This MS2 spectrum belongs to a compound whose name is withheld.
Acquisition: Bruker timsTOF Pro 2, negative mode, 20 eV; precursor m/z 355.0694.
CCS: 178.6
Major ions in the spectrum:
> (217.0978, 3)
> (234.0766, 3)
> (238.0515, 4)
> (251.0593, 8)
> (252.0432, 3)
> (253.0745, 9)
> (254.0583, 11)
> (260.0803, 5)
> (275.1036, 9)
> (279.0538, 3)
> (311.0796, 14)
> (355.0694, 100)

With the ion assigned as [M-H]-, the free molecule has mass 355.0694 + 1.0073 = 356.0767.
10 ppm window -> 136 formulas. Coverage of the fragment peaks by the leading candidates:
C13H13FN4O7 -0.4 ppm, 83%
C12H19F2N2O4PS -1.2 ppm, 83%
C13H19ClF2N2O3S -1.7 ppm, 75%
C14H17N2O7P -1.9 ppm, 84%
C15H17ClN2O6 -2.4 ppm, 94%
In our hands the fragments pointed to C15H17ClN2O6: -2.4 ppm, RDBE 8.
So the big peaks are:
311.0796 C14H16ClN2O4-, loss of carbon dioxide (CO2)
275.1036 C14H15N2O4-, loss of CHClO2
254.0583 C12H13ClNO3-, loss of C3H3NO3
253.0745 C12H14ClN2O2-, loss of C3H2O4
251.0593 C12H12ClN2O2-, loss of C3H4O4
Likely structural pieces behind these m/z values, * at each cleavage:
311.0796 *C1CCCN1C(=O)c1cc(Cl)c(OCC(N)=O)c(OC)c1
275.1036 *c1cc(C(=O)N2CCCC2*)cc(OC)c1OCC(N)=O
254.0583 *Oc1c(Cl)cc(C(=O)N2CCCC2*)cc1OC
The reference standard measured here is (2R)-1-[4-(carbamoylmethoxy)-3-chloro-5-methoxybenzoyl]pyrrolidine-2-carboxylic acid, C15H17ClN2O6, COc1cc(C(=O)N2CCCC2C(=O)O)cc(Cl)c1OCC(N)=O.
A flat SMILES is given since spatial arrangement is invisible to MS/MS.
